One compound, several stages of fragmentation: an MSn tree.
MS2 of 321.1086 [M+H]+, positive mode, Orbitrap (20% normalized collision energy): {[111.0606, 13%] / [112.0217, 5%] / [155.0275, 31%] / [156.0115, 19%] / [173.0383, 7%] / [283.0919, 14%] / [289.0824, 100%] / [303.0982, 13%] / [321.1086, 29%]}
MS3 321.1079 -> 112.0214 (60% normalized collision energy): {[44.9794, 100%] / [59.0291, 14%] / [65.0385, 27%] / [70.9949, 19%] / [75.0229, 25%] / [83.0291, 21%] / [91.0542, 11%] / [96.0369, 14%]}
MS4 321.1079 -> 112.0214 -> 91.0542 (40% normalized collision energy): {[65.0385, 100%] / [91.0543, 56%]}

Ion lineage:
C13H19F2N2O3S+ -(C8H13F2NO3)-> C5H6NS+
FORMULA: C13H18F2N2O3S
SMILES: COCc1ncc(C(=O)NCC2(O)CCC(F)(F)CC2)s1
